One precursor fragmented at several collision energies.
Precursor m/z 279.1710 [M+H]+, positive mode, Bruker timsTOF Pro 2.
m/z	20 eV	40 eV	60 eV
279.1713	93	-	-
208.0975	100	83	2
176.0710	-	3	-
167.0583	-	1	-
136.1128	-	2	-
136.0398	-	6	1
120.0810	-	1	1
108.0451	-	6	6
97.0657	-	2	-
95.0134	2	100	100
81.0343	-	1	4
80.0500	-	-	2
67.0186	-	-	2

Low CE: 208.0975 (C11H14NO3+) most intense. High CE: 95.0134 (C5H3O2+) most intense.
Q: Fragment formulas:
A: 208.0975 C11H14NO3+, 95.0134 C5H3O2+
Q: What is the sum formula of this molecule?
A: C15H22N2O3
Q: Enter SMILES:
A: COC1CC(CN2CCCC2)N(C(=O)c2ccoc2)C1
